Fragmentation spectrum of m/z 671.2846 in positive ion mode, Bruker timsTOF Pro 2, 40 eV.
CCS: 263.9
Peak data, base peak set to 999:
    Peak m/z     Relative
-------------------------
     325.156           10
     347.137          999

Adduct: [2M+Na]+
Formula: C19H20N2O3
Fragments: 347.137 C19H20N2NaO3+
